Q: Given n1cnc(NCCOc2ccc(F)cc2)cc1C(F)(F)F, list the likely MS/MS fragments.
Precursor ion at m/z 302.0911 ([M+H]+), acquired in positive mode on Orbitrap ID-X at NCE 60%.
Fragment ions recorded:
peaks = [(44.0492, 10, "C2H6N+"), (67.0287, 4), (116.0303, 5), (122.0710, 9, "C6H8N3+"), (136.0240, 19), (137.0319, 3), (143.0413, 17, "C6H5F2N2+"), (161.0519, 7), (163.0349, 30), (163.0481, 13), (190.0586, 100, "C7H7F3N3+")]
